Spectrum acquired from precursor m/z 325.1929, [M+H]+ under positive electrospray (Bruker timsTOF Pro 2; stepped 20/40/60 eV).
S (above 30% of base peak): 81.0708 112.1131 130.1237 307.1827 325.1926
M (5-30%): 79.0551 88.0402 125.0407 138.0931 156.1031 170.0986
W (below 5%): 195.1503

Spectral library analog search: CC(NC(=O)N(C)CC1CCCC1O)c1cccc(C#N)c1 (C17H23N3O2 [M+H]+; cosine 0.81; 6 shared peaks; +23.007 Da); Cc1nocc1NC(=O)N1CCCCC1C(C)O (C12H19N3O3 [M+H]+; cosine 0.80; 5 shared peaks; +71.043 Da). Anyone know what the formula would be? C17H25FN2O3. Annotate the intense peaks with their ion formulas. 307.1827 C17H24FN2O2+; 130.1237 C7H16NO+; 112.1131 C7H14N+. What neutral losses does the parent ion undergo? H2O (water) to 307.1827. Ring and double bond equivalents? 6. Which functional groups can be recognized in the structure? alcohol; urea; benzene ring; aryl fluoride. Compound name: 1-[1-(3-fluorophenoxy)propan-2-yl]-3-[(2-hydroxycyclopentyl)methyl]-3-methylurea. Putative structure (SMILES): CC(COc1cccc(F)c1)NC(=O)N(C)CC1CCCC1O.
